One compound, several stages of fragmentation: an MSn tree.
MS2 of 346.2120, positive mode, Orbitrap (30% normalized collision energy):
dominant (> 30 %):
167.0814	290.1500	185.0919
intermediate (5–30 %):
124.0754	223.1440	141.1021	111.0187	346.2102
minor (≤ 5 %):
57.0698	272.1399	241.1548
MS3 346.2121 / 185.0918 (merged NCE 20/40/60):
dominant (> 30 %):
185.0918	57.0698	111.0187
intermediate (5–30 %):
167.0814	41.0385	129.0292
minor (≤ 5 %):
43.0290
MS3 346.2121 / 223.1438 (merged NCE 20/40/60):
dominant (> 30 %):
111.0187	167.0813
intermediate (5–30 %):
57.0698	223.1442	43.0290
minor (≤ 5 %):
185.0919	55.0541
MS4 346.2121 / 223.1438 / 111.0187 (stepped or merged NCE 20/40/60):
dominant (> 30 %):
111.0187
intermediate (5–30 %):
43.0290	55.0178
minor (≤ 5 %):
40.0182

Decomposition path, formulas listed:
C19H28N3O3+, minus C7H9NO gives C12H19N2O2+
{"adduct": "[M+H]+", "formula": "C19H27N3O3", "smiles": "COc1cccc(NC(=O)c2cn(CC(C)C)nc2OCC(C)C)c1"}
